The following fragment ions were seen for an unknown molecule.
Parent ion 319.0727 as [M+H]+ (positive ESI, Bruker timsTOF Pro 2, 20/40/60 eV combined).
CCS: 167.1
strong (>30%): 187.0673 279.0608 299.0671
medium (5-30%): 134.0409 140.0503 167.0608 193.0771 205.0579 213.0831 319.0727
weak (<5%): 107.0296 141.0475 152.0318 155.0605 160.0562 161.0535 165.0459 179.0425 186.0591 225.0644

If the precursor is [M+H]+, then M = 319.0727 - 1.0073 = 318.0654 Da.
Of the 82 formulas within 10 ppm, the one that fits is C13H13F3N2O2S (+1.4 ppm, RDBE 7).
How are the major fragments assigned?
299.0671 C13H13F2N2O2S+, loss of hydrogen fluoride (FH)
279.0608 C13H12FN2O2S+, loss of F2H2
225.0644 C11H8F3N2+, loss of C2H6O2S
Bond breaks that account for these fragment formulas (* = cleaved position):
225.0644 *CC(*)CNc1cc(C#N)ccc1C(F)(F)F
Identified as 3-{[(1,1-dioxo-1lambda6-thiolan-2-yl)methyl]amino}-4-(trifluoromethyl)benzonitrile (C13H13F3N2O2S); SMILES: N#Cc1ccc(C(F)(F)F)c(NCC2CCCS2(=O)=O)c1
